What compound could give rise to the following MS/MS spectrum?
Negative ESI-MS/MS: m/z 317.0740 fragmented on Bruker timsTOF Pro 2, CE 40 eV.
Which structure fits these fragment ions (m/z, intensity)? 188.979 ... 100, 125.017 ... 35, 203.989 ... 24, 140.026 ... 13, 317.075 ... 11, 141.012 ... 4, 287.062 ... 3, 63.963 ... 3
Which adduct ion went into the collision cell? [M-H]-. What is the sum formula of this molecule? C13H19ClN2O3S. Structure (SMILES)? Cc1cc(S(=O)(=O)NCCN2CCOCC2)ccc1Cl.
